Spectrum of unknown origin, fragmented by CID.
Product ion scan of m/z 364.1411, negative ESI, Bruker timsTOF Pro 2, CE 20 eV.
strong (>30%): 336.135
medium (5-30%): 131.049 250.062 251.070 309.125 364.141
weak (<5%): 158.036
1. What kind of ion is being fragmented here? [M-H]-
2. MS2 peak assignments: 251.070 C16H11O3-; 131.049 C9H7O-
3. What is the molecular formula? C19H19N5O3
4. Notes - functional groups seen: amide; benzene ring
5. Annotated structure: O=C(Nc1ccc(-n2cnnn2)cc1)c1ccc(OCC2CCCO2)cc1
